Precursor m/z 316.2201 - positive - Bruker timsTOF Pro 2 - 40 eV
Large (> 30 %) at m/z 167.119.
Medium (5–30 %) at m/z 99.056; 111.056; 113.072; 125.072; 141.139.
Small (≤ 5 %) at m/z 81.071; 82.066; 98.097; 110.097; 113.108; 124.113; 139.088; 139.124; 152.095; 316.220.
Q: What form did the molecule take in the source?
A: [M+H]+
Q: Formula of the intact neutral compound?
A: C16H27F2N3O
Q: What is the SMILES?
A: C12CCC(CCN(C(=O)NCC3CCC(F)(F)CC3)C1)N2C
